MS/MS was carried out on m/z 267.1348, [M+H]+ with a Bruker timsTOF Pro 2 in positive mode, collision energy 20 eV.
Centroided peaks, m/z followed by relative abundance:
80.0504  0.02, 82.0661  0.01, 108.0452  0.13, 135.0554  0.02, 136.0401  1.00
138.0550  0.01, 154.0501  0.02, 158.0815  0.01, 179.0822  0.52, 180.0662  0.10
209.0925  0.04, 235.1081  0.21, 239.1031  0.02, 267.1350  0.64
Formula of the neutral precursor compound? C13H18N2O4
Propose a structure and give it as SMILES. COCC1CN(C(=O)c2ncoc2C2CC2)CCO1
